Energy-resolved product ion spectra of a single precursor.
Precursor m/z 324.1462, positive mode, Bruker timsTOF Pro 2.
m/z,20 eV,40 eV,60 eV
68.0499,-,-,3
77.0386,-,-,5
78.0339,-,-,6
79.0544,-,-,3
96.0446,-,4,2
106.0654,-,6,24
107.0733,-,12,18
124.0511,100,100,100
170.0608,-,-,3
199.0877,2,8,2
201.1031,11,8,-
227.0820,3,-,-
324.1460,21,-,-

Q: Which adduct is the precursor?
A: [M+H]+
Q: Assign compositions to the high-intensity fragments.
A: 201.1031 C12H13N2O+; 124.0511 C5H6N3O+; 107.0733 C7H9N+; 106.0654 C7H8N+
Q: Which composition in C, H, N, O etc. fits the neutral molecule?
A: C17H17N5O2
Q: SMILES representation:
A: C(=O)(c1cnn(C)c1N)N(C)c1ccc(Oc2ccccn2)cc1
Q: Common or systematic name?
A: 5-amino-N,1-dimethyl-N-[4-(pyridin-2-yloxy)phenyl]-1H-pyrazole-4-carboxamide
